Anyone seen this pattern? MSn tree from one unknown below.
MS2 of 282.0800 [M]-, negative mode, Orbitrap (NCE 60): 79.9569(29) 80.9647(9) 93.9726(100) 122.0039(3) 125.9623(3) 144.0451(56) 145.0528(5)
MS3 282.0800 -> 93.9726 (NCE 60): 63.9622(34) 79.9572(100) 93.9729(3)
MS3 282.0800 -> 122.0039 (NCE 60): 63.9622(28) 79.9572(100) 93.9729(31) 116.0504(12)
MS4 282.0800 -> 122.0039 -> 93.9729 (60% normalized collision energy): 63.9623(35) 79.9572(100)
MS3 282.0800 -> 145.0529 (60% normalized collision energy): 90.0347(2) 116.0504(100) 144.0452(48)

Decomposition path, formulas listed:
C13H16NO4S- -(C12H14NO)-> CH2O3S-
C13H16NO4S- -(C10H10NO)-> C3H6O3S- -(C2H4)-> CH2O3S-
C13H16NO4S- -(C4H9O3S)-> C9H7NO-
{"formula": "C13H16NO4S+", "name": "3-(6-methoxyquinolin-1-ium-1-yl)propane-1-sulfonic acid", "smiles": "C(C[n+]1cccc2cc(OC)ccc21)CS(=O)(=O)O"}
